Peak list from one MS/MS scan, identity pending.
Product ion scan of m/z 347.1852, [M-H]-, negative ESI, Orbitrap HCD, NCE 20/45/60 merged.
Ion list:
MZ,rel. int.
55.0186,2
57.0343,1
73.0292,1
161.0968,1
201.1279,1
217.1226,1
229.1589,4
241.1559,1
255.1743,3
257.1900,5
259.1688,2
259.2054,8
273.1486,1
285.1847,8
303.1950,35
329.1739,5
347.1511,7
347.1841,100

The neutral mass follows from [M-H]- as 347.1852 + 1.0073 = 348.1925 Da.
Exam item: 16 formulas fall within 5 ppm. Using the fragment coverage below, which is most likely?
C14H29N4O4P -0.5 ppm, 33%
C15H29ClN4O3 -1.0 ppm, 75%
C10H26F2N6O5 -2.3 ppm, 83%
C18H30F2O2S -2.8 ppm, 69%
C20H28O5 -3.4 ppm, 98%
Second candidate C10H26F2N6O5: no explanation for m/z 259.2054. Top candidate C20H28O5: C18H27O-.
Chosen: C20H28O5. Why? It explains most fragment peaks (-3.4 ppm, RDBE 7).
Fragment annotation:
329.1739 C20H25O4-, loss of water (H2O)
303.1950 C19H27O3-, loss of carbon dioxide (CO2)
285.1847 C19H25O2-, loss of CH2O3
259.2054 C18H27O-, loss of C2O4
257.1900 C18H25O-, loss of C2H2O4
229.1589 C16H21O-, loss of C4H6O4
Suggested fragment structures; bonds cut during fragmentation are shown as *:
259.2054 *C1C2C(*)(C)C(O)CCC2(C)C2CCC3CC12CC3=C
257.1900 *C1C2C(*)(C)C(O)CCC2(C)C2CCC3CC12CC3=C
What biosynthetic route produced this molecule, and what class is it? Terpenoids / Diterpenoids / Gibberellins
Final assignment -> Gibberellin A14, C20H28O5, C12(C)CCC(O)C(C)(C(=O)O)C1C(C(=O)O)C13CC(=C)C(CCC21)C3
